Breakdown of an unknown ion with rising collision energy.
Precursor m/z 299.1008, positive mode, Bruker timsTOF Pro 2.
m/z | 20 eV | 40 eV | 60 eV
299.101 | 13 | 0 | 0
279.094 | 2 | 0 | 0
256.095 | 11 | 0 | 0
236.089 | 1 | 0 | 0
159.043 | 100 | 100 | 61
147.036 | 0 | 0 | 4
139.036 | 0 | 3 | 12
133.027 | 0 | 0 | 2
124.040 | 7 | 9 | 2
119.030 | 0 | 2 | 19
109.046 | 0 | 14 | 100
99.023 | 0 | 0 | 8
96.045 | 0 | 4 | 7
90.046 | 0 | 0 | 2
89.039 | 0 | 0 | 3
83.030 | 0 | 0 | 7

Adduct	[M+H]+
Formula	C14H13F3N2O2
Smiles	CCc1nc(C(=O)NCc2cccc(C(F)(F)F)c2)co1
